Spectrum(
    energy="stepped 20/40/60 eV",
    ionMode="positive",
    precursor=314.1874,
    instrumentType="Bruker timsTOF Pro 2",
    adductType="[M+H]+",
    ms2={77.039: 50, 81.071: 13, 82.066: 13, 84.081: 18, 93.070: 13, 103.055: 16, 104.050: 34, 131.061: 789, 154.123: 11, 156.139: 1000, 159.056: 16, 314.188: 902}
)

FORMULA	C18H23N3O2
SMILES	O=C(Cc1ccc2[nH]ncc2c1)N1CCC(C2CCOC2)CC1
